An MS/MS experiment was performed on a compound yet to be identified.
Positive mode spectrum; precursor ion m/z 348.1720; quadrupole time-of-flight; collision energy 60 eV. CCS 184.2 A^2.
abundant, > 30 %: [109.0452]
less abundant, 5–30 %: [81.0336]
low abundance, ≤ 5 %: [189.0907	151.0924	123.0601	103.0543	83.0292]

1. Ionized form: [M+H]+
2. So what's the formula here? C18H22FN3O3
3. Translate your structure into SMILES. CC(C)(CNC(=O)CNC(=O)NCc1ccco1)c1ccccc1F
